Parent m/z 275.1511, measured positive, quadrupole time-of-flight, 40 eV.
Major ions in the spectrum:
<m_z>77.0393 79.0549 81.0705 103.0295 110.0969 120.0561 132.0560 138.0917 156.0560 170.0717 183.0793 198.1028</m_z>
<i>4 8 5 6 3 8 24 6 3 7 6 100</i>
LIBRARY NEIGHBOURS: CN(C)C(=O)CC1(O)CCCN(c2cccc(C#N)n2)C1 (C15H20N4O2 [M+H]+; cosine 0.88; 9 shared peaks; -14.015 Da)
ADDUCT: [M+H]+
FORMULA: C14H18N4O2
FRAGMENTS: 198.1028 C12H12N3+, 170.0717 C10H8N3+, 138.0917 C8H12NO+, 132.0560 C7H6N3+, 120.0561 C6H6N3+, 103.0295 C6H3N2+, 81.0705 C6H9+, 79.0549 C6H7+
SMILES: CNC(=O)CC1(O)CCCN(c2cccc(C#N)n2)C1
